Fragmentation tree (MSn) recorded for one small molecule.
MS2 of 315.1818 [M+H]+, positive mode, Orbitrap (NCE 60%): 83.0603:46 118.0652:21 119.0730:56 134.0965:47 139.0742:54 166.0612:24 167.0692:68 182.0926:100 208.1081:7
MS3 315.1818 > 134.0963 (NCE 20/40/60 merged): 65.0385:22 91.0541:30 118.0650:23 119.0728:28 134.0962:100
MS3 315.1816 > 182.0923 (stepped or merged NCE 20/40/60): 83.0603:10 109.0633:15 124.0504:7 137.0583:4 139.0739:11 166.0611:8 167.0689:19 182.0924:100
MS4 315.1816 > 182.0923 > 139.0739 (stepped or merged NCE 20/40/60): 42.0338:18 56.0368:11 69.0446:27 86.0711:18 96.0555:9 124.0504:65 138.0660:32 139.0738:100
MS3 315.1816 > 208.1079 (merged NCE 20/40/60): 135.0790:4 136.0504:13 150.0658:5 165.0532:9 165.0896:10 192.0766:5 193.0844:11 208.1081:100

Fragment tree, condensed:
C17H23N4O2+ -(C8H11N3O2)-> C9H12N+
C17H23N4O2+ -(C9H11N)-> C8H12N3O2+ -(C2H3O)-> C6H9N3O+
C17H23N4O2+ -(C7H9N)-> C10H14N3O2+
What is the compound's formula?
C17H22N4O2
Canonical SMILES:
c1ccc(C)cc1N1CCN(c2nc(OC)cc(OC)n2)CC1
Any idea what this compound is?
4,6-dimethoxy-2-[4-(3-methylphenyl)piperazin-1-yl]pyrimidine
